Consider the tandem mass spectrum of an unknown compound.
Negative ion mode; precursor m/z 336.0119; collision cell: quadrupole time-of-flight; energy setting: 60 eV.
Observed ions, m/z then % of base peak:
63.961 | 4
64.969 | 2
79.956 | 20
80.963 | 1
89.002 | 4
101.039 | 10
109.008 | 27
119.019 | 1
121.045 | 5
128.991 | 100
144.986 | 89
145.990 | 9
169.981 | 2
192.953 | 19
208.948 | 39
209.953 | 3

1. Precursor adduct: [M-H]-
2. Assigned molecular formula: C12H13ClFNO5S
3. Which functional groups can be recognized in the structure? carboxylic acid; sulfonamide; benzene ring; morpholine; aryl fluoride; aryl chloride
4. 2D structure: CC1OCCN(S(=O)(=O)c2ccc(F)c(Cl)c2)C1C(=O)O
